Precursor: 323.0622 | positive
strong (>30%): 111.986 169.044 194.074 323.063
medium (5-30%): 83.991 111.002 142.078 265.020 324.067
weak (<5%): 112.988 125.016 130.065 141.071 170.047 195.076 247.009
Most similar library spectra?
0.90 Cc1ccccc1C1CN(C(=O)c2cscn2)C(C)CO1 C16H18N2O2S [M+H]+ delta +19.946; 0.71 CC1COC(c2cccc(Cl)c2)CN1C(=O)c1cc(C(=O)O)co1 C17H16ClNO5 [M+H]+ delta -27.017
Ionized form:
[M+H]+
How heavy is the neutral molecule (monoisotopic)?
322.0543
What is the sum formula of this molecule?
C15H15ClN2O2S
Precursor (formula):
C15H16ClN2O2S+
Assign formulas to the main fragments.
194.074 C11H13ClN+, 169.044 C7H9N2OS+, 111.986 C4H2NOS+
Substructure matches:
amide; benzene ring; morpholine; thiazole; aryl chloride
Tentative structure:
CC1COC(c2cccc(Cl)c2)CN1C(=O)c1cscn1
Instrument:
Bruker timsTOF Pro 2
Energy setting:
20/40/60 eV combined
CCS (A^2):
163.8
